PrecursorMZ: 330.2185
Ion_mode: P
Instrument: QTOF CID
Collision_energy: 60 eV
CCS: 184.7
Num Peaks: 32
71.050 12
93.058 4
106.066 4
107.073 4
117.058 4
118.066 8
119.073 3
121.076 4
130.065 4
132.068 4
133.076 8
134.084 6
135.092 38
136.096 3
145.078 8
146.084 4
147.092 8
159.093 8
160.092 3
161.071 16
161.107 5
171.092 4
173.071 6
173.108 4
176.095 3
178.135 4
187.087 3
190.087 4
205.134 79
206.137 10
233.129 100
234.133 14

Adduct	[M+H]+
Formula	C19H27N3O2
Name	N-{3-[4-(cyclopropylmethyl)piperazin-1-yl]phenyl}oxolane-2-carboxamide
Smiles	O=C(Nc1cccc(N2CCN(CC3CC3)CC2)c1)C1CCCO1
